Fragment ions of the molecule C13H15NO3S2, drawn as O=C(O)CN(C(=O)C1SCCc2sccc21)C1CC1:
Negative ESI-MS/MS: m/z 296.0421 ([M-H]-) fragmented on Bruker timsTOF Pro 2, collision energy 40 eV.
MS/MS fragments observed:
[86.0240,10], [89.0388,3], [114.0565,100], [120.0048,6], [121.0121,6], [149.0064,12], [152.9832,30], [179.9722,2],
[180.0482,4], [180.9794,9]
CCS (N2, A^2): 167.1
